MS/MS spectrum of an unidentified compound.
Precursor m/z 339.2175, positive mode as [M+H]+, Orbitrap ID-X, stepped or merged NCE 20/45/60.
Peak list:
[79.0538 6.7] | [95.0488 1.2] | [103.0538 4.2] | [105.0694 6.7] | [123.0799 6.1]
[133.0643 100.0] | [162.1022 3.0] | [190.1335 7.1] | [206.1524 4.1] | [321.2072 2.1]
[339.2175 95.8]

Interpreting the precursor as [M+H]+ gives M = 339.2175 - 1.0073, i.e. 338.2102 Da.
Only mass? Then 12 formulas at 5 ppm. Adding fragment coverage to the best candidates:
C20H26N4O -1.3 ppm, 100%
C12H28ClFN8 -2.1 ppm, 74%
C19H30O5 +2.7 ppm, 88%
C17H27FN4O2 -4.7 ppm, 100%
Parsimony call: C20H26N4O (-1.3 ppm, RDBE 10) beats C17H27FN4O2, which covers the fragments equally but needs more heteroatom kinds.
Reading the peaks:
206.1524 C11H18N4+, loss of C9H9O
190.1335 C11H16N3+, loss of C9H11NO
133.0643 C9H9O+, loss of C11H18N4
105.0694 C8H9+, loss of C12H18N4O
103.0538 C8H7+, loss of C12H20N4O
79.0538 C6H7+, loss of C14H20N4O
Cleaved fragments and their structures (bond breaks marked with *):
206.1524 *NCc1cc(C)nc(N2CCCCC2)n1
190.1335 *Cc1cc(C)nc(N2CCCCC2)n1
133.0643 *C(=O)c1ccc(CC)cc1
105.0694 *c1ccc(CC)cc1
Verdict: CCc1ccc(C(=O)NCc2cc(C)nc(N3CCCCC3)n2)cc1 (formula C20H26N4O).
